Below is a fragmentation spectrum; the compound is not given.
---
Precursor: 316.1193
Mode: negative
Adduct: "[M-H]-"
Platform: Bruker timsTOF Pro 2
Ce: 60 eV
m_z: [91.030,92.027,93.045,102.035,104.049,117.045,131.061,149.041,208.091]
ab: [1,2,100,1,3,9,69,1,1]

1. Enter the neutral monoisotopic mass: 317.1277
2. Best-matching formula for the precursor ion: C18H14N5O-
3. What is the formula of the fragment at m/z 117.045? C7H5N2-
4. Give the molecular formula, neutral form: C18H15N5O
5. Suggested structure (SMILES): c1(C)c(C#N)cccc1NC(=O)c1cnn(-c2ccccn2)c1C
6. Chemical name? N-(3-cyano-2-methylphenyl)-5-methyl-1-(pyridin-2-yl)-1H-pyrazole-4-carboxamide
